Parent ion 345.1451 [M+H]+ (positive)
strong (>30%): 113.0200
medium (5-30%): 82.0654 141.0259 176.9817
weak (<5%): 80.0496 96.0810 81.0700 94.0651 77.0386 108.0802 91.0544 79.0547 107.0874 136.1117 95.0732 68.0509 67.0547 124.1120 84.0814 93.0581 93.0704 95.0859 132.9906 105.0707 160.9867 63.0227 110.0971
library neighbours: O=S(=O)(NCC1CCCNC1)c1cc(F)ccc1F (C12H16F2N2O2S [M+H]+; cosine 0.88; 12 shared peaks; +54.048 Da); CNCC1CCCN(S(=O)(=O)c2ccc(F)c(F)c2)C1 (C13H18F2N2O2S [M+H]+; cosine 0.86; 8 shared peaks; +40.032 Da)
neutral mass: 344.1370
formula: C16H22F2N2O2S
fragments: 176.9817 C6H3F2O2S+; 113.0200 C6H3F2+; 82.0654 C5H8N+
smiles: CC1(C)CNC1C1CCN(S(=O)(=O)c2cc(F)cc(F)c2)CC1
name: 1-(3,5-difluorobenzenesulfonyl)-4-(3,3-dimethylazetidin-2-yl)piperidine
instrument: Bruker timsTOF Pro 2
collision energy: 60 eV
ccs: 177.7
